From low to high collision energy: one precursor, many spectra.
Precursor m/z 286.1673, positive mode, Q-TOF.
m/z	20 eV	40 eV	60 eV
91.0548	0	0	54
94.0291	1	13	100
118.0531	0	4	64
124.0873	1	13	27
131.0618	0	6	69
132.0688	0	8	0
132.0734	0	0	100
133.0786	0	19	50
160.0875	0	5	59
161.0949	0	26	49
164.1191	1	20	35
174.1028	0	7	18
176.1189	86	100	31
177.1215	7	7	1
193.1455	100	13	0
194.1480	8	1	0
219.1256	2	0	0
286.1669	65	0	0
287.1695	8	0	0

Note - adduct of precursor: [M+H]+
Annotated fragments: 193.1455 C10H17N4+; 176.1189 C10H14N3+; 174.1028 C10H12N3+; 164.1191 C9H14N3+; 160.0875 C9H10N3+; 133.0786 C8H9N2+; 131.0618 C8H7N2+; 124.0873 C6H10N3+
Which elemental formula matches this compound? C15H19N5O
Top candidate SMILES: CN(C)c1ccc(C2CCCN2C(=O)c2cc[nH]c2)nn1
